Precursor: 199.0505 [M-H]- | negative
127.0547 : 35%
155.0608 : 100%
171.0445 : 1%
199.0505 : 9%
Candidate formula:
C11H8N2O2
Structure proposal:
O=C(O)c1cnnc(-c2ccccc2)c1
Instrument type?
Orbitrap ID-X
CE:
NCE 20
